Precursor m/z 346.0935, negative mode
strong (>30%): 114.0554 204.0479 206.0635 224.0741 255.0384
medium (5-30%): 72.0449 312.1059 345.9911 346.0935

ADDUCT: [M-H]-
NEUTRAL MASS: 347.1014
CANDIDATE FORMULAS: C13H13F4N5O2 (+0.7 ppm), C18H21NO2S2 (-1.7 ppm), C18H13N5O3 (-3.1 ppm), C8H14ClF4N9 (+3.2 ppm), C11H18F4N3O3P (-4.1 ppm); 40 CHNOPSFCl formulas within 5 ppm
FORMULA: C18H21NO2S2
FRAGMENTS: 255.0384 C11H13NO2S2-; 224.0741 C11H14NO2S-; 206.0635 C11H12NOS-
SMILES: O=C(CSCc1ccccc1)NCC1(O)CCCc2sccc21
NAME: 2-(benzylsulfanyl)-N-[(4-hydroxy-4,5,6,7-tetrahydro-1-benzothiophen-4-yl)methyl]acetamide
INSTRUMENT: Orbitrap ID-X
COLLISION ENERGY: merged NCE 20/30/60
